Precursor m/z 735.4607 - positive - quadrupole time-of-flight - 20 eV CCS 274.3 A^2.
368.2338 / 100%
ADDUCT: [2M+H]+
FORMULA: C22H29N3O2
